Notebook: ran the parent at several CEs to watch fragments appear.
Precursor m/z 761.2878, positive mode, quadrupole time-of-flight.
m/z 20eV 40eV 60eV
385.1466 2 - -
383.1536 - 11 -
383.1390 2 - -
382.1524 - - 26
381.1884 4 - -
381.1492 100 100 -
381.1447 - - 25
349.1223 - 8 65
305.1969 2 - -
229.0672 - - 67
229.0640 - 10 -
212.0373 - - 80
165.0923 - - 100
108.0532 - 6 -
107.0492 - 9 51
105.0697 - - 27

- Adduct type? [2M+H]+
- Annotate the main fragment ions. 229.0640 C9H13N2O3S+; 212.0373 C9H10NO3S+; 165.0923 C10H13O2+; 107.0492 C7H7O+; 105.0697 C8H9+
- Elemental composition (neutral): C18H24N2O5S
- Give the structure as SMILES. O(CCN1CCCC1c1ccc(COC)o1)c1ccc(S(N)(=O)=O)cc1
